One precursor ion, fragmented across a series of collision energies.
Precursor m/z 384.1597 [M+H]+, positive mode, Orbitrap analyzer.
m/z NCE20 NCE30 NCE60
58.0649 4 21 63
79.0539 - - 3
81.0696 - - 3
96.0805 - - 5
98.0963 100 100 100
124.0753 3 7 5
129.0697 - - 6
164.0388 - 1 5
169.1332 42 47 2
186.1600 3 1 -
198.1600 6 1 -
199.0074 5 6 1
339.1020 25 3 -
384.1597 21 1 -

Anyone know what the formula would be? C19H27Cl2N3O
SMILES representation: CN(C)CC1CCN(C(=O)NCC2CC2c2ccc(Cl)cc2Cl)CC1
